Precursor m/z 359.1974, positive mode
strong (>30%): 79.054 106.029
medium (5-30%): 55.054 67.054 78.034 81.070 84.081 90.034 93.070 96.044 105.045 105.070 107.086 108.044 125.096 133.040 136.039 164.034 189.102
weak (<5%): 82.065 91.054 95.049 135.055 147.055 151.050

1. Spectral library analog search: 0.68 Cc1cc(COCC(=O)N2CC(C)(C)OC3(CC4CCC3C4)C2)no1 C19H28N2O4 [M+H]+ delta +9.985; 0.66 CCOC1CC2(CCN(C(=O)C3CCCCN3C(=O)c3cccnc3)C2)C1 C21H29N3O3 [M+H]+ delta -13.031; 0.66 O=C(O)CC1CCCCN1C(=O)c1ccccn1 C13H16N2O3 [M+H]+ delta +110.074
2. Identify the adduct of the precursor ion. [M+H]+
3. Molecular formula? C20H26N2O4
4. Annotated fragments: 125.096 C8H13O+; 107.086 C8H11+; 106.029 C6H4NO+; 79.054 C6H7+; 78.034 C5H4N+
5. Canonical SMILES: O1C(C)(C)CN(C(=O)c2cc(C(=O)OC)ccn2)CC12CC1CCC2C1
6. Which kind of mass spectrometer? Orbitrap ID-X
7. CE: NCE 60%
